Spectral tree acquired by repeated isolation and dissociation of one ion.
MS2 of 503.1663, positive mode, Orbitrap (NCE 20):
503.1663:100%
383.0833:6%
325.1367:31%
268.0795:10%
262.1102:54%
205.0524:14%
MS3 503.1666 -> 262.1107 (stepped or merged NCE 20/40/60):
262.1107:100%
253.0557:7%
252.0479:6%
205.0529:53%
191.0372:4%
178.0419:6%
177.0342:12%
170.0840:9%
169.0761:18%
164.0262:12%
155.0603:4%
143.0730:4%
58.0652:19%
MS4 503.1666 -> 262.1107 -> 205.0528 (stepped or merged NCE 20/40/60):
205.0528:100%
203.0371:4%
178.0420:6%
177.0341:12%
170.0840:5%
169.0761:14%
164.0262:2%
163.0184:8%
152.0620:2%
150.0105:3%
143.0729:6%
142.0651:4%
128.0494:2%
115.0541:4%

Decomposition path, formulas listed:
C28H28ClN4OS+ -(C14H11NOS)-> C14H17ClN3+ -(C3H7N)-> C11H10ClN2+
1. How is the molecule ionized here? [M+H]+
2. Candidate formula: C28H27ClN4OS
3. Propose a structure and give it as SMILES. C(CNc1ccnc2cc(Cl)ccc12)N(C)CCNc1ccc(C)c2sc3ccccc3c(=O)c12
